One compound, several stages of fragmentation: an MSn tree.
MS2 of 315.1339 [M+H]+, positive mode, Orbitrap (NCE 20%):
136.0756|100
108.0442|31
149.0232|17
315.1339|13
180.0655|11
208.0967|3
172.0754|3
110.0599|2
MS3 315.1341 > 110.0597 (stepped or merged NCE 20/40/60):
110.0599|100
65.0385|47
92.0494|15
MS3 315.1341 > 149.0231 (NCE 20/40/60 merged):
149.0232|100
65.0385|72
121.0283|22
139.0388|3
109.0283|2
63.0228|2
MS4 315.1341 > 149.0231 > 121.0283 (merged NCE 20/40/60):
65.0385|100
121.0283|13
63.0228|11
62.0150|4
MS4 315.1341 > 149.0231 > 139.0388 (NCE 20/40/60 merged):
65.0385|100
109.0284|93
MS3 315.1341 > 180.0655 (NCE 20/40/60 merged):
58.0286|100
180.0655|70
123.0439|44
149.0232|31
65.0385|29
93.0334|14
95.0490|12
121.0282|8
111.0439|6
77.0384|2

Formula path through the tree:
C17H19N2O4+ -(C11H11NO3)-> C6H8NO+
C17H19N2O4+ -(C9H14N2O)-> C8H5O3+ -(CO)-> C7H5O2+
C17H19N2O4+ -(C8H9NO)-> C9H10NO3+
Q: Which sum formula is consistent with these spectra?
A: C17H18N2O4
Q: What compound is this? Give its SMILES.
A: CCOc1ncccc1CN(C)C(=O)c1ccc2c(c1)OCO2
Q: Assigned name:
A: N-[(2-ETHOXYPYRIDIN-3-YL)METHYL]-N-METHYL-2H-1,3-BENZODIOXOLE-5-CARBOXAMIDE
